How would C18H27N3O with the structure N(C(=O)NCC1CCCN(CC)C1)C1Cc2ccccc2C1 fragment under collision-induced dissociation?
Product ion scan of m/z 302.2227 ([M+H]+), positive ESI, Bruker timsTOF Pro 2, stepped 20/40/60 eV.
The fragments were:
Big peaks [> 30 %]: m/z 169.1347, 302.2232
Mid-size peaks [5–30 %]: m/z 126.1286, 72.0812, 117.0707, 143.1554, 124.1131, 115.0552
Small peaks [≤ 5 %]: m/z 98.0973, 141.1032, 91.0550
